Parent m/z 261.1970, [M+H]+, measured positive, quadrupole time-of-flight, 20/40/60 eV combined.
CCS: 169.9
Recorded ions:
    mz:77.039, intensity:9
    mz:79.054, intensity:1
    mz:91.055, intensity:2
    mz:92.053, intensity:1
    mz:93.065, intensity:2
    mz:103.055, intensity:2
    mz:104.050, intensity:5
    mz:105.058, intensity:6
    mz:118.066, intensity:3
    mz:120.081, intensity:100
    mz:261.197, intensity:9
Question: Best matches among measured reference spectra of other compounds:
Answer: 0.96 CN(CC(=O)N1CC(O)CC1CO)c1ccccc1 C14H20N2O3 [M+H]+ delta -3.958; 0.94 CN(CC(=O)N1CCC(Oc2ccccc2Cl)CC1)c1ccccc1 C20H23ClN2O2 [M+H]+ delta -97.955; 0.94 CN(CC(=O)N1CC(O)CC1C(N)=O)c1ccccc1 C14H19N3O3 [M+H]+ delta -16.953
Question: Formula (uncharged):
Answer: C16H24N2O
Question: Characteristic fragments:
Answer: 77.039 = phenyl
Question: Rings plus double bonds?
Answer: 6
Question: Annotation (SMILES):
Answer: CN(CC(=O)NC1CCCCCC1)c1ccccc1
Question: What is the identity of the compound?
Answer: N-cycloheptyl-2-[methyl(phenyl)amino]acetamide
